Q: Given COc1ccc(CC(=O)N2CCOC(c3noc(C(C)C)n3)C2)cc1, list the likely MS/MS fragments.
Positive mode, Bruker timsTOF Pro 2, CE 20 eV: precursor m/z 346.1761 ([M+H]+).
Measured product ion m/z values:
m/z 86.060|8 "C4H8NO+", 121.065|12 "C8H9O+", 128.082|10 "C5H10N3O+", 198.124|100 "C9H16N3O2+", 276.135|3 "C14H18N3O3+", 346.177|24 "C18H24N3O4+"
CCS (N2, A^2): 183.9
